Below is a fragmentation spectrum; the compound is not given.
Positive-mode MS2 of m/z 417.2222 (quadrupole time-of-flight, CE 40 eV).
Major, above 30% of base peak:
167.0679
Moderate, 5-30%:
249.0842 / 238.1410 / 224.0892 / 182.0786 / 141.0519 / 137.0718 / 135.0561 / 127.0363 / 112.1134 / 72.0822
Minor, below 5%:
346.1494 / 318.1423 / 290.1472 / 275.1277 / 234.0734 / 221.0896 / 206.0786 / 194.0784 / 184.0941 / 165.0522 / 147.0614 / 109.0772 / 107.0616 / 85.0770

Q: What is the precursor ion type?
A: [M+H]+
Q: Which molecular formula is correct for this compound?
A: C21H26F2N6O
Q: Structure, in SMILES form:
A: CC(C)(C(NC(=O)c1cn(CCCC#N)nn1)c1ccc(F)c(F)c1)N1CCCC1
